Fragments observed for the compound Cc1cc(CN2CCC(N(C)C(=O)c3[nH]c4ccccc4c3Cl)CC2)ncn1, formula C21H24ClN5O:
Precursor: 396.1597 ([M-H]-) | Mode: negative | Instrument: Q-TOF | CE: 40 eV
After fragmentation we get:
115.0424:4%;
149.0034:4%;
150.0114:100%;
163.0193:11%;
207.0328:43%;
233.0490:3%;
396.1600:68%
Ion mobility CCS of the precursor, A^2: 203.3
